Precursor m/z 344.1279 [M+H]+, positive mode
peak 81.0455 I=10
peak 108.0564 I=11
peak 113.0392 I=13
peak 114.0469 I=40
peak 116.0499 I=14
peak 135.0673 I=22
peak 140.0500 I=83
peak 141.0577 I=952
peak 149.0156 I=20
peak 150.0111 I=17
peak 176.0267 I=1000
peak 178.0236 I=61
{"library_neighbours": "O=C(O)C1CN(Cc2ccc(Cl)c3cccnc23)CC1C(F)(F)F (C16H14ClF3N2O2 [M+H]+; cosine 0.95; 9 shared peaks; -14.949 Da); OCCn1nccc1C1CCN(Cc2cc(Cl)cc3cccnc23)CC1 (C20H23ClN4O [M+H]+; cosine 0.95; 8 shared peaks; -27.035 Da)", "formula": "C17H18ClN5O", "fragments": "176.0267 C10H7ClN+, 141.0577 C10H7N+, 140.0500 C10H6N+", "smiles": "COC1CC(c2ncn[nH]2)N(Cc2cc(Cl)cc3cccnc23)C1", "instrument": "Bruker timsTOF Pro 2", "collision_energy": "60 eV", "ccs": "175.8"}
